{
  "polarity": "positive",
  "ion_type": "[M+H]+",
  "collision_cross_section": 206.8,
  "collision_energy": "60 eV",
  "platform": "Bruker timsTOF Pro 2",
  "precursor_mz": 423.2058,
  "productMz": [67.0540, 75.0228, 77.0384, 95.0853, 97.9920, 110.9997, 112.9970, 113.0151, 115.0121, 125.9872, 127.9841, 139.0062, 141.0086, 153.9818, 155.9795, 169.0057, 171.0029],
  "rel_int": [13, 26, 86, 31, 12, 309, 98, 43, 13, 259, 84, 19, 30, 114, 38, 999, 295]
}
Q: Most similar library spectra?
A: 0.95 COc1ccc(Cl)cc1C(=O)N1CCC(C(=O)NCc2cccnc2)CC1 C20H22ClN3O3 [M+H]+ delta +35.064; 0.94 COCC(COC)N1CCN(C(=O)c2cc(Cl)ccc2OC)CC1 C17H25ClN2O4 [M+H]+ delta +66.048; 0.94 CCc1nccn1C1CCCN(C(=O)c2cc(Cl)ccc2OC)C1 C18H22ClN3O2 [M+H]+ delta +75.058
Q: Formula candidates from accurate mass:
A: C22H31ClN2O4 (+3.1 ppm), C13H30ClF3N8S (+7.2 ppm), C14H32ClFN4O7 (+9.9 ppm), C25H33Cl2F (+9.9 ppm); 122 CHNOPSFCl formulas within 10 ppm
Q: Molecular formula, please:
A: C22H31ClN2O4
Q: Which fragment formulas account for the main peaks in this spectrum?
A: 169.0057 C8H6ClO2+, 125.9872 C6H3ClO+, 110.9997 C6H4Cl+
Q: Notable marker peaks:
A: 77.0384 = phenyl
Q: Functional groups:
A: amide; methoxy; benzene ring; piperidine; aryl chloride
Q: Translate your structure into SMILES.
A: COc1ccc(Cl)cc1C(=O)N1CCC(C(=O)NC2C(C)C(OC)C2(C)C)CC1
